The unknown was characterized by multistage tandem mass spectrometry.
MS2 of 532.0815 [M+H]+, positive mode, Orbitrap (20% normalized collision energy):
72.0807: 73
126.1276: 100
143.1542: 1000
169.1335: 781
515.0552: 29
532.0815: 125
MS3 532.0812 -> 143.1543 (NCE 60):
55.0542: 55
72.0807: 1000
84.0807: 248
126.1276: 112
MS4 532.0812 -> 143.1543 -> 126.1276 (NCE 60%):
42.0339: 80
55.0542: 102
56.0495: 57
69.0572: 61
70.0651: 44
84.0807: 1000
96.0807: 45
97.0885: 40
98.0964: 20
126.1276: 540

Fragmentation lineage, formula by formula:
C20H25BrF2N5O3S+ -(C12H6BrF2N3O3S)-> C8H19N2+ -(H3N)-> C8H16N+
{"formula": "C20H24BrF2N5O3S", "smiles": "NC(=O)c1c(OCc2c(F)cc(Br)cc2F)nsc1NC(=O)NCCCCN1CCCC1"}
